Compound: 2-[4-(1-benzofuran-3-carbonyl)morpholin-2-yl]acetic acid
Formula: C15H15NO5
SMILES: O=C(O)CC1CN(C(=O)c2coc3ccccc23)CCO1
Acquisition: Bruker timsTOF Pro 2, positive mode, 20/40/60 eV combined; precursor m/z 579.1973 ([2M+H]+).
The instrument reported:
# weak
147.031	221.086	230.082
# medium
128.072
# strong
145.029	290.102
